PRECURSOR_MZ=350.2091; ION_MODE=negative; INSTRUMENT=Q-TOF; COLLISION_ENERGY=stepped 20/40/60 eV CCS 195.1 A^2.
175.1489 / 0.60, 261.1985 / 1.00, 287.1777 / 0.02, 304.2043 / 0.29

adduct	[M+HCOO]-
neutral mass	305.2103
formula	C17H27N3O2
precursor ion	C18H28N3O4-
fragments	304.2043 C17H26N3O2-; 261.1985 C16H25N2O-; 175.1489 C13H19-
neutral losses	CH2O2 (formic acid from the adduct) to 304.2043
rdbe	6
groups	amide; urea; benzene ring
smiles	Cc1cc(C(C)(C)C)cc(C)c1CCNC(=O)CNC(N)=O
